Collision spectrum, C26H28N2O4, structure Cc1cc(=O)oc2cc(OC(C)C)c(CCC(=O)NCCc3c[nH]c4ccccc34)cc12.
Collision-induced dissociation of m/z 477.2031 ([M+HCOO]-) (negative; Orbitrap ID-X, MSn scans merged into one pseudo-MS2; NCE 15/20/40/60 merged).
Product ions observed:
44.9976 ... 6
159.0444 ... 3 C10H7O2-
159.0919 ... 7 C10H11N2-
172.0760 ... 3 C11H10NO-
182.0602 ... 2 C12H8NO-
186.0551 ... 3
187.0391 ... 3 C11H7O3-
188.0469 ... 10 C11H8O3-
198.0551 ... 3 C12H8NO2-
200.0707 ... 8 C12H10NO2-
201.0546 ... 76 C12H9O3-
202.0498 ... 4
210.0549 ... 5 C13H8NO2-
226.0498 ... 6 C13H8NO3-
228.0654 ... 100 C13H10NO3-
229.0493 ... 78 C13H9O4-
246.0758 ... 7 C13H12NO4-
371.1379 ... 3 C23H19N2O3-
389.1487 ... 22 C23H21N2O4-
431.1954 ... 54 C26H27N2O4-
